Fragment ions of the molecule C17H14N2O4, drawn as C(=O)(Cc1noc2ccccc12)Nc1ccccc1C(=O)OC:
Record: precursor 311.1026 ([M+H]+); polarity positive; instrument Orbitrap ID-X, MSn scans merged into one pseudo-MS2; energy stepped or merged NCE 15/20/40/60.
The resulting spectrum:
strong (>30%): 90.0338 146.0236 279.0765
medium (5-30%): 63.0229 64.0181 120.0442 132.0443
weak (<5%): 81.0334 104.0494 118.0287 150.0549 160.0393 161.0471 212.0708
